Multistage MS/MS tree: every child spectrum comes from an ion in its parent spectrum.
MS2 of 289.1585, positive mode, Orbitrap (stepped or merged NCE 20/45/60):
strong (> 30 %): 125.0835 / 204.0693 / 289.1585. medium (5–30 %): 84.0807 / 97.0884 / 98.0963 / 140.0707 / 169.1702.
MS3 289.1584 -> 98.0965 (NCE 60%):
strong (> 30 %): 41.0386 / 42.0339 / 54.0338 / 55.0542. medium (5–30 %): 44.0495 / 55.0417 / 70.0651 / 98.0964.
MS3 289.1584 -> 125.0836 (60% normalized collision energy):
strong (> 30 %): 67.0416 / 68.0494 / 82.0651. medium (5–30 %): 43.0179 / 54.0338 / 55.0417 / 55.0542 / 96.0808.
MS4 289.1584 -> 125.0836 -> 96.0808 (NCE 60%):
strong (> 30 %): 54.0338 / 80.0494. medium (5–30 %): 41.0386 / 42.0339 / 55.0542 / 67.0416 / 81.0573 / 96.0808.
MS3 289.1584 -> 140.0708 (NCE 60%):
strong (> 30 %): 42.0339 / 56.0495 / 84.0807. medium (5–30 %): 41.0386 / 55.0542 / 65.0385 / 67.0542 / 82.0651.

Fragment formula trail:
C13H25N2O3S+ -(C7H13NO3S)-> C6H12N+
C13H25N2O3S+ -(C6H14NO2S)-> C7H11NO+ -(CHO)-> C6H10N+
Anyone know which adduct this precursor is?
[M+H]+
Formula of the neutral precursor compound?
C13H24N2O3S
Annotation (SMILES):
CS(=O)(=O)CC(=O)N1CCCC1CN1CCCCC1
